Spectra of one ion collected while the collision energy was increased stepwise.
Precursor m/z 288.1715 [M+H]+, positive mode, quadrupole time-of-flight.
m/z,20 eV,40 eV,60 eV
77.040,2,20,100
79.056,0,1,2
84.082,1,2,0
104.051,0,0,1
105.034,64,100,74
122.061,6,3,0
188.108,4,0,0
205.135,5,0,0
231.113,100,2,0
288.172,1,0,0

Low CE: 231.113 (C13H15N2O2+) most intense. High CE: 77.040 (C6H5+) most intense.
FRAGMENTS: 231.113 C13H15N2O2+, 105.034 C7H5O+, 77.040 C6H5+
FORMULA: C16H21N3O2
SMILES: O=C(NC1CCN(C(=O)NC2CC2)CC1)c1ccccc1
